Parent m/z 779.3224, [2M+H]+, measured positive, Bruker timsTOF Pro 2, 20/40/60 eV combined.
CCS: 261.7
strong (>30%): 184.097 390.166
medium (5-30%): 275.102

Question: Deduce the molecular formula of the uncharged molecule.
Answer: C19H23N3O6
Question: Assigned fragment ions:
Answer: 390.166 C19H24N3O6+, 275.102 C14H15N2O4+, 184.097 C9H14NO3+
Question: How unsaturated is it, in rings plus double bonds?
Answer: 10
Question: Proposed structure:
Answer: COc1cc2ncn(CCCC(=O)N3CCCC3C(=O)O)c(=O)c2cc1OC
